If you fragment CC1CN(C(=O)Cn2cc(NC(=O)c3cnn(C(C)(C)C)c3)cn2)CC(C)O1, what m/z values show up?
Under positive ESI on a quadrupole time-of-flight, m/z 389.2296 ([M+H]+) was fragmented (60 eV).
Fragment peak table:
95.0249:100[C4H3N2O+] 96.0562:7[C4H6N3+] 98.0971:5[C6H12N+] 128.1078:8[C7H14NO+] 135.0435:4 161.0463:8[C7H5N4O+] 162.0544:31 190.0735:15[C8H8N5O+]
